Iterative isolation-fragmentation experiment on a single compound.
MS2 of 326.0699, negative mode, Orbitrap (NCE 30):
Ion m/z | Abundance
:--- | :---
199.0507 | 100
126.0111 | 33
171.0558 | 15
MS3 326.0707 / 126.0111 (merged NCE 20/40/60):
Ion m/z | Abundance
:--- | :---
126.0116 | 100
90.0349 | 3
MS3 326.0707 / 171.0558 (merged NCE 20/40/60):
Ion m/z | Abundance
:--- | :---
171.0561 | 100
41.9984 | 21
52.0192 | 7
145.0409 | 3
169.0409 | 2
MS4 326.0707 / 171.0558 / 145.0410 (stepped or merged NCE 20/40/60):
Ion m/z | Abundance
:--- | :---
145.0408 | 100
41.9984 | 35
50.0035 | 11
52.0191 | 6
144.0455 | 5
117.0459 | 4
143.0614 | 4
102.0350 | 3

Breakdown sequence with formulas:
C17H13ClN3O2-, minus C11H8N2O2 gives C6H5ClN-
C17H13ClN3O2-, minus C7H6ClNO gives C10H7N2O-, minus C2H2 gives C8H5N2O-
1. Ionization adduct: [M-H]-
2. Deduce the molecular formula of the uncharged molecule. C17H14ClN3O2
3. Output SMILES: O=C(CCc1nc(=O)c2ccccc2[nH]1)Nc1cccc(Cl)c1
4. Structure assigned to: N-(3-chlorophenyl)-3-(4-oxo-3,4-dihydroquinazolin-2-yl)propanamide
